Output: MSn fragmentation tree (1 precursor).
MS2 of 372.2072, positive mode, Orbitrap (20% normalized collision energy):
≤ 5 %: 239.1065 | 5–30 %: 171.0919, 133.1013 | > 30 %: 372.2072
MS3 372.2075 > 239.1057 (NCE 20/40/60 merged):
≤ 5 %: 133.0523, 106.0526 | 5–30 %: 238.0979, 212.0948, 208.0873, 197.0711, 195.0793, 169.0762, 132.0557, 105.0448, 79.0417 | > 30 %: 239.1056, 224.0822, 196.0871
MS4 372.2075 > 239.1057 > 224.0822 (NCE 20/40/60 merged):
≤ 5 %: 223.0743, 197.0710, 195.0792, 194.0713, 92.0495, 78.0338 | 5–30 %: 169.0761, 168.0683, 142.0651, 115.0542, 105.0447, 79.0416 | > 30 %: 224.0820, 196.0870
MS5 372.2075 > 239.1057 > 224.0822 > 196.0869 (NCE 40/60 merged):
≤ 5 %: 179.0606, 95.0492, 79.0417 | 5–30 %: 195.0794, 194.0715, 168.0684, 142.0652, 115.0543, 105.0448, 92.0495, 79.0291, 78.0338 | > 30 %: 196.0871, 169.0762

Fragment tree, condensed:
C24H26N3O+ -(C10H13)-> C14H13N3O+ -(CH3)-> C13H10N3O+ -(CO)-> C12H10N3+
adduct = [M+H]+
formula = C24H25N3O
smiles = COc1ccc(-n2cnc3cc(NCc4ccc(C(C)C)cc4)ccc32)cc1
